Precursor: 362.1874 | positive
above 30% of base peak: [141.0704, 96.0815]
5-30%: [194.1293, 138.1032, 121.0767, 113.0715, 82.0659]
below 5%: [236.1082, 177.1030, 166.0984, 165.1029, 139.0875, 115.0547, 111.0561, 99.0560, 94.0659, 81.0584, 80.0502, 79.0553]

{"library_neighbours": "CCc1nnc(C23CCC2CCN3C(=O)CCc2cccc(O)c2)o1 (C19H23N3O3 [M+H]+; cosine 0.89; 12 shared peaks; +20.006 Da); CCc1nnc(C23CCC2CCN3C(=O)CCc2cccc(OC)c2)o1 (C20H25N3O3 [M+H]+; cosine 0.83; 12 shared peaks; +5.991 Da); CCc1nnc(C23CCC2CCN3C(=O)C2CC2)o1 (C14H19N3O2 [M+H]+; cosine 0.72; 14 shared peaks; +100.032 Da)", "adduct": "[M+H]+", "formula": "C22H23N3O2", "precursor_ion": "C22H24N3O2+", "smiles": "CCc1nnc(C23CCC2CCN3C(=O)Cc2cccc3ccccc23)o1", "instrument": "Bruker timsTOF Pro 2", "collision_energy": "40 eV", "ccs": "186.3"}
